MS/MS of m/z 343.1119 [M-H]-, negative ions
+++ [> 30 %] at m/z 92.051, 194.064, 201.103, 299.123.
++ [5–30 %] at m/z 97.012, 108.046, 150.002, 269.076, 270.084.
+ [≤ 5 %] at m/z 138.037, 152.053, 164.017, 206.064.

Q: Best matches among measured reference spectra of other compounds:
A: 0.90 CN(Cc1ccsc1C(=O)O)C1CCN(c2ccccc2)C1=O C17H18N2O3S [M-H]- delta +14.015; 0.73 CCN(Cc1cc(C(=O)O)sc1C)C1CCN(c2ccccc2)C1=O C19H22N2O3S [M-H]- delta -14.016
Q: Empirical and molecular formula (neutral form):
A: C18H20N2O3S
Q: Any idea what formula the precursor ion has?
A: C18H19N2O3S-
Q: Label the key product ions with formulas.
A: 201.103 C12H13N2O-; 194.064 C10H12NOS-; 92.051 C6H6N-
Q: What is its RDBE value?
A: 10
Q: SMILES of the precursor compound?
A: O=C1C(N(CC)Cc2ccsc2C(=O)O)CCN1c1ccccc1
Q: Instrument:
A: Bruker timsTOF Pro 2
Q: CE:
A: 20/40/60 eV combined
Q: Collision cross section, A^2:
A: 184.3
